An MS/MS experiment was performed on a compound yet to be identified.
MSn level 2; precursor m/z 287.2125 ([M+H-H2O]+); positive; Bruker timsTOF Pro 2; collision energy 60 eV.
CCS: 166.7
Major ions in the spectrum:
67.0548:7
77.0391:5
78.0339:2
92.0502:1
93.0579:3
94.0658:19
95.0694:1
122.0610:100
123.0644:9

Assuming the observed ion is [M+H-H2O]+, M is 287.2125 + 17.0033 = 304.2158 Da.
10 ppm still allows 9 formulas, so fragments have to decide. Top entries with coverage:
C15H29FN2O3 -1.4 ppm, 88%
C18H28N2O2 +2.3 ppm, 93%
C11H25FN8O +7.4 ppm, 31%
C15H32N2O2S -8.7 ppm, 20%
Fragments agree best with C18H28N2O2, which has 6 rings plus double bonds and a +2.3 ppm error.
Product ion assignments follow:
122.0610 C7H8NO+, loss of C11H19N
94.0658 C6H8N+, loss of C12H19NO
77.0391 C6H5+, loss of C12H22N2O
67.0548 C5H7+, loss of C13H20N2O
Fragment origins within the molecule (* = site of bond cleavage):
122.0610 *C(=O)c1ccc(C)n1C
94.0658 *c1ccc(C)n1C
Identified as Cc1ccc(C(=O)N2CCCC2C2CCCCC2(C)O)n1C (molecular formula C18H28N2O2).
